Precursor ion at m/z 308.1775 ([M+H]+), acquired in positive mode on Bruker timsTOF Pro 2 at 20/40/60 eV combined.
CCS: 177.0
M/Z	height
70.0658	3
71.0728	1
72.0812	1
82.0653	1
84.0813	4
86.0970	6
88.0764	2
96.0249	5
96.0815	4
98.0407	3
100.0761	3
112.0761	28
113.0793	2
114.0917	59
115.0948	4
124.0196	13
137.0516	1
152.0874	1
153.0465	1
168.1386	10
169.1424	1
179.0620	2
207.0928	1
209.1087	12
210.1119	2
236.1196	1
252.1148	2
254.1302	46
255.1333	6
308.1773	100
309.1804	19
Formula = C16H22FN3O2
Diagnostic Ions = 100.0761 = methylene-morpholinium
Smiles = CN1CCOC(CN(CC2CC2)C(=O)c2ccncc2F)C1
Name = N-(cyclopropylmethyl)-3-fluoro-N-[(4-methylmorpholin-2-yl)methyl]pyridine-4-carboxamide
